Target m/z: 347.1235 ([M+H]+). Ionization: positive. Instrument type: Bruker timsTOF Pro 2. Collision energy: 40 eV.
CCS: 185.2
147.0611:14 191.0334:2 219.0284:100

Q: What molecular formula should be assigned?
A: C18H19FN2O2S
Q: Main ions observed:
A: 219.0284 C12H8FOS+
Q: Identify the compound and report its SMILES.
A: Cc1cc(C(=O)N2CCC(C(N)=O)CC2)sc1-c1ccc(F)cc1
Q: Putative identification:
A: 1-[5-(4-fluorophenyl)-4-methylthiophene-2-carbonyl]piperidine-4-carboxamide
